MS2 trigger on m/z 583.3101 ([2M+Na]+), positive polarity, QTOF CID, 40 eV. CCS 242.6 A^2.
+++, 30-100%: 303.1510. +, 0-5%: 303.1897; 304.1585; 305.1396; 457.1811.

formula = C15H24N2OS
